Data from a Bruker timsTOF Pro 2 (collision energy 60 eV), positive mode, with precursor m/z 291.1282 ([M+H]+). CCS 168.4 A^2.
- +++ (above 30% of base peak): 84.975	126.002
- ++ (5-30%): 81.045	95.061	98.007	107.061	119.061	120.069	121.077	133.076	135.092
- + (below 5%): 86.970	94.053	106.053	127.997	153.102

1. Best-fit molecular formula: C14H18N4OS
2. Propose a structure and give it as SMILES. Cc1nscc1C(=O)N(C)CC1CCc2nccn2C1
